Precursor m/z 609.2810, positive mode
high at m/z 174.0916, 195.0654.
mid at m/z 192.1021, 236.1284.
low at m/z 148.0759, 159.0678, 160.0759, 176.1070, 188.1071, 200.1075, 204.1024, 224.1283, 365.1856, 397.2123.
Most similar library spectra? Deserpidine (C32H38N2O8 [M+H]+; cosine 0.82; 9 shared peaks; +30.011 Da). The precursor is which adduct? [M+H]+. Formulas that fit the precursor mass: C33H40N2O9 (+0.6 ppm), C26H42F6N2O5S (+3.1 ppm), C23H38F6N6O6 (-3.3 ppm); 275 CHNOPSFCl formulas within 5 ppm. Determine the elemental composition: C33H40N2O9. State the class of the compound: Alkaloids and derivatives > Yohimbine alkaloids. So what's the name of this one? reserpine. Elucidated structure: COC(=O)C1C2CC3c4[nH]c5cc(OC)ccc5c4CCN3CC2CC(OC(=O)c2cc(OC)c(OC)c(OC)c2)C1OC. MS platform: Orbitrap ID-X. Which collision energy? NCE 45.
